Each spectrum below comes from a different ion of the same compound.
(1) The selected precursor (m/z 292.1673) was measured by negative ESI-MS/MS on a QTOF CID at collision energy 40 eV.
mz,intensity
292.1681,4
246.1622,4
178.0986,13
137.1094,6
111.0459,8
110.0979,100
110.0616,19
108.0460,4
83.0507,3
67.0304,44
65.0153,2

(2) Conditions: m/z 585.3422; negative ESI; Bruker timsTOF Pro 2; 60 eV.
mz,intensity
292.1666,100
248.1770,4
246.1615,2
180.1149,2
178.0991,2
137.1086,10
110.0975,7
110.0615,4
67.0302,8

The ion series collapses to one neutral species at 293.1746 from 292.1673 as [M-H]-; 293.1747 from 585.3422 as [2M-H]-.
- Which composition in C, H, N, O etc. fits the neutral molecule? C15H23N3O3
- Major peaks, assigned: from the [2M-H]- precursor, 292.1666 C15H22N3O3-; 248.1770 C14H22N3O-; 137.1086 C8H13N2-; 110.0615 C6H8NO-; 67.0302 C3H3N2-
- What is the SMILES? CCC(CC)n1nccc1C(=O)NC1(C(=O)O)CCCC1
